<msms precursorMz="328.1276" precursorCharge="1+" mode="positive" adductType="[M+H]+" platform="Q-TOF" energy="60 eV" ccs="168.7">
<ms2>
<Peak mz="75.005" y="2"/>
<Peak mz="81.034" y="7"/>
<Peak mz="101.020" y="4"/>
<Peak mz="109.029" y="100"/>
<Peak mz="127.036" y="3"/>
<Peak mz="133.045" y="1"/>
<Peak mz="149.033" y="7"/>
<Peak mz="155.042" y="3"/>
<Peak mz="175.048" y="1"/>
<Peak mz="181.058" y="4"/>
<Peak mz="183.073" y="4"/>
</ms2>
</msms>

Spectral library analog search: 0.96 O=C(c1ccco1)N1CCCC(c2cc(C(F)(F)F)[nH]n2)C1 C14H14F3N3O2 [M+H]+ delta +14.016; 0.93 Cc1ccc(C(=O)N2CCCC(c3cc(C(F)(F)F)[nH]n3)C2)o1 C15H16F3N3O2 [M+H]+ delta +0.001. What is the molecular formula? C15H16F3N3O2. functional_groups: amide, piperidine, furan, pyrazole, trifluoromethyl. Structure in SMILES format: Cc1ccoc1C(=O)N1CCCC(c2cc(C(F)(F)F)[nH]n2)C1. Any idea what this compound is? 1-(3-methylfuran-2-carbonyl)-3-[5-(trifluoromethyl)-1H-pyrazol-3-yl]piperidine.
